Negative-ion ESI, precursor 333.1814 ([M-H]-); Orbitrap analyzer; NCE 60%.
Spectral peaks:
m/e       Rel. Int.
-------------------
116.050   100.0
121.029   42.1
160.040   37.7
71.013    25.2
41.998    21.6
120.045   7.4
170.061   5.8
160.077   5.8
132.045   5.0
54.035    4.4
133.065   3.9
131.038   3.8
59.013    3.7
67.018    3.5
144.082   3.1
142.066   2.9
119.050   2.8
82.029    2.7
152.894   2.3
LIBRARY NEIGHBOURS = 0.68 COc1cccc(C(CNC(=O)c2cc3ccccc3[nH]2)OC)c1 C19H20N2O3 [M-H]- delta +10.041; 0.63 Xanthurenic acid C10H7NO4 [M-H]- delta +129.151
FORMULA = C18H26N2O4
PRECURSOR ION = C18H25N2O4-
FRAGMENTS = 160.040 C9H6NO2-; 120.045 C7H6NO-; 116.050 C8H6N-; 71.013 C3H3O2-; 41.998 CNO-
SMILES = CCCN(CCC)C(=O)C(CCC(=O)O)NC(=O)c1ccccc1
NAME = proglumide
